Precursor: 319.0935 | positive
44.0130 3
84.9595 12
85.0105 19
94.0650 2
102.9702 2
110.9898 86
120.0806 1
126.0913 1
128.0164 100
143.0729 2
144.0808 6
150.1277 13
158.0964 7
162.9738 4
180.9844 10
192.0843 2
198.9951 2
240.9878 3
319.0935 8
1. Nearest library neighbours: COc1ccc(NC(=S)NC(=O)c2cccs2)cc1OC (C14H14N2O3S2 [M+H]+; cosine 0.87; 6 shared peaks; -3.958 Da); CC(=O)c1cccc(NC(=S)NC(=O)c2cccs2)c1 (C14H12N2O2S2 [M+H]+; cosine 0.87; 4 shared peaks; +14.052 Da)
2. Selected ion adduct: [M+H]+
3. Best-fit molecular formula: C16H18N2OS2
4. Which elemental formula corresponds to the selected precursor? C16H19N2OS2+
5. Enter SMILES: c1(C(=O)NC(=S)Nc2ccccc2C(C)CC)cccs1
6. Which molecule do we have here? N-(2-sec-butylphenyl)-N'-(2-thienylcarbonyl)thiourea
7. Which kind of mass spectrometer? Orbitrap ID-X
8. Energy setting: NCE 20/30/60 merged
